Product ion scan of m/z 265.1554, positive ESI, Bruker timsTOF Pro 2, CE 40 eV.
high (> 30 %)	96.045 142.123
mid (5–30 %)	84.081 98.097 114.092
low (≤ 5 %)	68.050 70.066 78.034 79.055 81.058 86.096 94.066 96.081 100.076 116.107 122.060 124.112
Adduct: [M+H]+
Neutral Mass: 264.1474
Formula: C14H20N2O3
Smiles: CC1CN(C(=O)C(C)Oc2cccnc2)CC(C)O1
